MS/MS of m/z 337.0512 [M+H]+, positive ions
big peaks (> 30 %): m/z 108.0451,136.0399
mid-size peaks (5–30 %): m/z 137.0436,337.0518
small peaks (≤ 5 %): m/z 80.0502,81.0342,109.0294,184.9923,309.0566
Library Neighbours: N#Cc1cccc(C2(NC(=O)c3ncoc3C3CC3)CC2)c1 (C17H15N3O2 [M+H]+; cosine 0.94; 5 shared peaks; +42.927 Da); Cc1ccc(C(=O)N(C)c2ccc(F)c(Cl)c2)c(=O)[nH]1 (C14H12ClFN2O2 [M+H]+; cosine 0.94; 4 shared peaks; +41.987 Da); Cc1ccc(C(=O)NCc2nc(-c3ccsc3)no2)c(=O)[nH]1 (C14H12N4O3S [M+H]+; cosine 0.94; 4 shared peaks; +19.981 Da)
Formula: C16H14Cl2N2O2
Precursor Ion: C16H15Cl2N2O2+
Groups: amide, benzene ring, aryl chloride
Smiles: O=C(NC1(c2ccc(Cl)c(Cl)c2)CC1)c1ocnc1C1CC1
Name: 4-cyclopropyl-N-[1-(3,4-dichlorophenyl)cyclopropyl]-1,3-oxazole-5-carboxamide
Instrument: Bruker timsTOF Pro 2
Collision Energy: 20 eV
Ccs: 178.0
